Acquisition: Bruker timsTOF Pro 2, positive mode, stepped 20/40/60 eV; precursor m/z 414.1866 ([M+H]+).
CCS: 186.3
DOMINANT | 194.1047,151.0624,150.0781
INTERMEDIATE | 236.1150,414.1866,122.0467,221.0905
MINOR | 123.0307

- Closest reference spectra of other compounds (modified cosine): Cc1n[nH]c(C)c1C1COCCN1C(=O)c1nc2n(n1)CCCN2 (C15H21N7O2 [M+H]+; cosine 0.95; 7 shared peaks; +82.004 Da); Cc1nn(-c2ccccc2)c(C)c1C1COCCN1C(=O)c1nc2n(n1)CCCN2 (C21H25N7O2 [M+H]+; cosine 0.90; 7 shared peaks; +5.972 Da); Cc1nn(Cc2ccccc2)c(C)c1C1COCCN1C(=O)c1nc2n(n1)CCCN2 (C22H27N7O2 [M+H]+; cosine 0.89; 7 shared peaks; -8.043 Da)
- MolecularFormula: C17H22F3N7O2
- Fragment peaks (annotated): 236.1150 C10H14N5O2+, 221.0905 C9H12F3N2O+, 123.0307 C4H3N4O+, 122.0467 C4H4N5+
- Predicted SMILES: Cc1nn(CC(F)(F)F)c(C)c1C1COCCN1C(=O)c1nc2n(n1)CCCN2
